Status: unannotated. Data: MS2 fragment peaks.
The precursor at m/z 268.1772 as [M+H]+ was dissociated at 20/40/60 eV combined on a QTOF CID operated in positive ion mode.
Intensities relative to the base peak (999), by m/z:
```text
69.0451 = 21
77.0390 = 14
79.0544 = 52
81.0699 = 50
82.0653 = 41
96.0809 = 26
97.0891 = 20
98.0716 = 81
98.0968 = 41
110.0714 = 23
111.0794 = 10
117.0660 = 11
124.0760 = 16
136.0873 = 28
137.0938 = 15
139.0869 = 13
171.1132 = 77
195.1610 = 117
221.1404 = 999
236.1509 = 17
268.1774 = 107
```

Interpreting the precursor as [M+H]+ gives M = 268.1772 - 1.0073, i.e. 267.1699 Da.
A 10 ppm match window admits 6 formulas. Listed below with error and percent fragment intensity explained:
C12H21N5O2 +1.5 ppm, 100%
C9H22FN5O3 -2.8 ppm, 73%
C10H26N3O3P -4.7 ppm, 73%
C11H25NO6 +6.5 ppm, 61%
Assigned: C12H21N5O2; ppm error +1.5; rings + double bonds 5.
Peak-by-peak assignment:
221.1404 C11H17N4O+, loss of CH5NO
195.1610 C10H19N4+, loss of C2H3NO2
171.1132 C8H15N2O2+, loss of C4H7N3
98.0968 C6H12N+, loss of C6H10N4O2
98.0716 C4H8N3+, loss of C8H14N2O2
82.0653 C5H8N+, loss of C7H14N4O2
81.0699 C6H9+, loss of C6H13N5O2
79.0544 C6H7+, loss of C6H15N5O2
Solution: 3-[(3,5-dimethyl-1H-1,2,4-triazol-1-yl)methyl]-N-methoxypiperidine-1-carboxamide (C12H21N5O2), SMILES CONC(=O)N1CCCC(Cn2nc(C)nc2C)C1.
